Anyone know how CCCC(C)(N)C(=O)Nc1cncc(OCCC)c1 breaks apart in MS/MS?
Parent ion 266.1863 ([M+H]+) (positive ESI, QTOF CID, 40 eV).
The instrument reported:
MINOR [<5%]: 69.0708 [C5H9+],94.0295 [C5H4NO+],221.1655 [C13H21N2O+]
MODERATE [5-30%]: 86.0974 [C5H12N+],97.0657 [C6H9O+],112.0399,153.1031 [C8H13N2O+],179.0820 [C9H11N2O2+],207.1135 [C11H15N2O2+]
MAJOR [>30%]: 111.0560 [C5H7N2O+],137.0352 [C6H5N2O2+],179.1183 [C10H15N2O+]
